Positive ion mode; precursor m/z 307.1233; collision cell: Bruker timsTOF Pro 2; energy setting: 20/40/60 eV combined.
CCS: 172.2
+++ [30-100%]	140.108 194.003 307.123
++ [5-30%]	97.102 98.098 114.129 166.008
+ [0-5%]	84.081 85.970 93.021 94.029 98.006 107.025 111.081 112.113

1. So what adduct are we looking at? [M+H]+
2. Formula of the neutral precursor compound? C14H18N4O2S
3. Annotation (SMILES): c1coc(-c2nnc(NC(=O)N3CCC(C)C(C)C3)s2)c1
4. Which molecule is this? N-[5-(furan-2-yl)-1,3,4-thiadiazol-2-yl]-3,4-dimethylpiperidine-1-carboxamide
